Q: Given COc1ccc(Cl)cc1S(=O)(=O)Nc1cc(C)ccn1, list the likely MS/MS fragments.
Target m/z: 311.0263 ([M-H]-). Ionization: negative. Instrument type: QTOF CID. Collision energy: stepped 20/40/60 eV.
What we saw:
105.046[52] (C6H5N2-), 107.061[28] (C6H7N2-), 151.991[18], 179.061[9], 196.064[8], 205.028[4], 215.038[13], 232.040[40], 247.065[100], 279.001[38] (C12H8ClN2O2S-), 311.026[65] (C13H12ClN2O3S-)
CCS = 166.2
